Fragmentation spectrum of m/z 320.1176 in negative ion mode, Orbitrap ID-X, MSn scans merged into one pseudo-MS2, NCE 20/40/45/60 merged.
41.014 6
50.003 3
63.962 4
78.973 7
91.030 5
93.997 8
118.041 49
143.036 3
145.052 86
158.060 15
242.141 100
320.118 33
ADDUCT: [M-H]-
NEUTRAL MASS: 321.1259
FORMULA: C14H19N5O2S
FRAGMENTS: 242.141 C13H16N5-; 158.060 C8H6N4-; 145.052 C7H5N4-; 93.997 CH4NO2S-; 78.973 HNO2S-
RDBE: 8
SMILES: C1CC(CNc2ncnc3cnccc23)CCN1S(C)(=O)=O
